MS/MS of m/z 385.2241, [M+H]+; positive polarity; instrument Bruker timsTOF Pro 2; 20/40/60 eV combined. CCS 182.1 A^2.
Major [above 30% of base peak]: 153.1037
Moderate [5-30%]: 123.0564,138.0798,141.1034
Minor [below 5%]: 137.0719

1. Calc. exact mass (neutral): 384.2161
2. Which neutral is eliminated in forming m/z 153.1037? C13H16N2O2
3. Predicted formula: C21H28N4O3
4. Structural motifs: amide; methoxy; benzene ring; pyrrolidine; pyrazole
5. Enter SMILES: CCc1nn(C)c(OC)c1CNC(=O)C1CCCN1C(=O)Cc1ccccc1
